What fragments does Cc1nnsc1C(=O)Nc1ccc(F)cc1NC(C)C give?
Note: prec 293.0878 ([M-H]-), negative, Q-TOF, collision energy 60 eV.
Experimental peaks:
Small [0-5%]: 102.023, 131.023, 131.029, 135.036, 149.052
Medium [5-30%]: 69.989, 148.043, 150.024, 151.031, 161.052
Large [30-100%]: 70.997
